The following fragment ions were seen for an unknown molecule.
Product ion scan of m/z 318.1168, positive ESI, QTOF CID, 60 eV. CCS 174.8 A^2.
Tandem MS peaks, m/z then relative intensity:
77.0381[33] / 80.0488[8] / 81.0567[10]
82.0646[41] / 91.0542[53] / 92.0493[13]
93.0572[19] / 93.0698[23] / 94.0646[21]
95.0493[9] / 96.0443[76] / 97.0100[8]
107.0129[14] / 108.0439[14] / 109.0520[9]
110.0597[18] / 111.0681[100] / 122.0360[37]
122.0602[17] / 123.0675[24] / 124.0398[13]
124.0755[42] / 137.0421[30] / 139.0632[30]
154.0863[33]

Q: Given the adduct [M+H]+, what is the neutral mass? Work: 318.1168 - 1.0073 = 317.1095 Da.
Elemental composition C17H19NO3S (+3.0 ppm, RDBE 9), picked from 47 formulas within 10 ppm.
Key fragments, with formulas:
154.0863 C8H12NO2+, loss of C9H8OS
139.0632 C7H9NO2+, loss of C10H11OS
137.0421 C8H9S+, loss of C9H11NO3
124.0755 C7H10NO+, loss of C10H10O2S
123.0675 C7H9NO+, loss of C10H11O2S
122.0360 C7H6O2+, loss of C10H14NOS
111.0681 C6H9NO+, loss of C11H11O2S
91.0542 C7H7+, loss of C10H13NO3S
77.0381 C6H5+, loss of C11H15NO3S; phenyl
Best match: COc1cc(NC(=O)CSc2ccc(C)cc2)cc(OC)c1 [C17H19NO3S]
